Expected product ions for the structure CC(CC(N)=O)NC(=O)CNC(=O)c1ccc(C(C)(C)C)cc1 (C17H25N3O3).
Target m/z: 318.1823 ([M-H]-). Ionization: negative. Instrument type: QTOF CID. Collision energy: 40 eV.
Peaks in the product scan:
- abundant (> 30 %): 216.1034 [C13H14NO2-] 233.1304 [C13H17N2O2-]
- less abundant (5–30 %): 99.0205 [C3H3N2O2-] 133.1019 [C10H13-] 172.1135 [C12H14N-] 190.1251 [C12H16NO-] 215.1191 [C13H15N2O-] 259.1465 [C15H19N2O2-]
- low abundance (≤ 5 %): 188.1074 [C12H14NO-]
